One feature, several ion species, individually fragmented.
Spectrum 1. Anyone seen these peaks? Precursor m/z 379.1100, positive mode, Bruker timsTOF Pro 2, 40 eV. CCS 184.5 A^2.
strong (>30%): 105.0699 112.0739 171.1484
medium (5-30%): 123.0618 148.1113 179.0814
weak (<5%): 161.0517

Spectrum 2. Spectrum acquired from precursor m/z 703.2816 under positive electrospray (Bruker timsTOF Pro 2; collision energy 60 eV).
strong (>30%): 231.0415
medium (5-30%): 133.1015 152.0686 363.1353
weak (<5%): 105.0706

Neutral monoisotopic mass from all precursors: 340.1468 from 379.1100 as [M+K]+; 340.1462 from 703.2816 as [2M+Na]+.
Question: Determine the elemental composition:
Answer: C16H24N2O4S
Question: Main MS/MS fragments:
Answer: from the [M+K]+ precursor, 148.1113 C10H14N+; 112.0739 C6H10NO+
Question: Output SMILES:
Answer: Cc1cccc(C(C)(C)NS(=O)(=O)N2CCC(C(=O)O)CC2)c1
